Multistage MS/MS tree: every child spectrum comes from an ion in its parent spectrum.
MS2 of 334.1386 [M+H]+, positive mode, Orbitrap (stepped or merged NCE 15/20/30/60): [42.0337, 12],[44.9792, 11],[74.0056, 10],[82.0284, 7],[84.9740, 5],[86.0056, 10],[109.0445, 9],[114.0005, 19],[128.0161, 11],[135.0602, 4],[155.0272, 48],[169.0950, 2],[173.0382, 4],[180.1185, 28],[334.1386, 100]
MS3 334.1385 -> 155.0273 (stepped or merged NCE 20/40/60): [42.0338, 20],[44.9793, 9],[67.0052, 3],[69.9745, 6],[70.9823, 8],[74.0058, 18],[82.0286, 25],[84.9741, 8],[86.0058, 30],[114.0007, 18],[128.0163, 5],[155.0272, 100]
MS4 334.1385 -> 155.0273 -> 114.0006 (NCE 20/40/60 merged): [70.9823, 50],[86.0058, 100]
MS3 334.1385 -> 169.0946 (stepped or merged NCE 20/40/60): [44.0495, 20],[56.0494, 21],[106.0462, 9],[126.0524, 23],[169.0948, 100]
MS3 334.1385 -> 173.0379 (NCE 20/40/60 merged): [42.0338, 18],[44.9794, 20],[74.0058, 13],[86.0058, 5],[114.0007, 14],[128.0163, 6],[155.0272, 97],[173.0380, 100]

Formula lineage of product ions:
C17H21FN3OS+ -(C11H14FN)-> C6H7N2OS+ -(C2H3N)-> C4H4NOS+
formula	C17H20FN3OS
smiles	CNc1snc(C)c1C(=O)N1CCC(Cc2ccc(F)cc2)C1
